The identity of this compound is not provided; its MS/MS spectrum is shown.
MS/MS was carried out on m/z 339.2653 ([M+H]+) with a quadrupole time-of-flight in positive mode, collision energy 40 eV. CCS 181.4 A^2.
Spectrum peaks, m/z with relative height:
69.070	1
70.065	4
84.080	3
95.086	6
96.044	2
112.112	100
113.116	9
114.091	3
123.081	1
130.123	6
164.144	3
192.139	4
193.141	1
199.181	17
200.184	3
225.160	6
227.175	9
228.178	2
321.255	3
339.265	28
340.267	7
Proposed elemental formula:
C19H34N2O3
Which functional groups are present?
amide, alcohol, tertiary amine, piperidine, pyrrolidine
Structural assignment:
O=C(C(O)C1CCCCC1)N1CCC(OCCN2CCCCC2)C1
